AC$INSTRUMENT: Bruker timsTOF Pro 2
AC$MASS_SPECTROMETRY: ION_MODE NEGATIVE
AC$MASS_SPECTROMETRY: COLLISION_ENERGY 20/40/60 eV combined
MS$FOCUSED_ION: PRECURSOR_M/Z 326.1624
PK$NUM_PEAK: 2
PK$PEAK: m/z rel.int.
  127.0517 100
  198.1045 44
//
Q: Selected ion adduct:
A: [M-H]-
Q: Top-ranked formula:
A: C17H21N5O2
Q: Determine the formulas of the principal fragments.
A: 198.1045 C12H12N3-, 127.0517 C5H7N2O2-
Q: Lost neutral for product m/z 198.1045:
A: C5H8N2O2
Q: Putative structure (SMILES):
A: CCNC(=O)CNC(=O)Nc1c2c(nn1-c1ccccc1)CCC2
Q: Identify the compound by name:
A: N-ethyl-2-[({2-phenyl-2H,4H,5H,6H-cyclopenta[c]pyrazol-3-yl}carbamoyl)amino]acetamide
